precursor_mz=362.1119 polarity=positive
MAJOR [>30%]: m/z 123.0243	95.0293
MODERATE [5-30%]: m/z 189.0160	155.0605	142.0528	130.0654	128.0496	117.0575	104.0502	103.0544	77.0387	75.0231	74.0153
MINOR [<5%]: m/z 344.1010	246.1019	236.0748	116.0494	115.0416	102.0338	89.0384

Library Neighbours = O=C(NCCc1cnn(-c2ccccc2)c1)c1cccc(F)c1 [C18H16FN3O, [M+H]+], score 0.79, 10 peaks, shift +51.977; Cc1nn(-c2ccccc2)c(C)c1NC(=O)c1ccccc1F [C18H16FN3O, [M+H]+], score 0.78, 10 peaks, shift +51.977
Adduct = [M+H]+
Formula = C18H14F3N3O2
Name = N-(4-methyl-1-phenyl-1H-pyrazol-3-yl)-2-(trifluoromethoxy)benzamide
Smiles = c1(-n2cc(C)c(NC(=O)c3ccccc3OC(F)(F)F)n2)ccccc1
Instrument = Bruker timsTOF Pro 2
Collision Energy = 60 eV
Ccs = 177.2
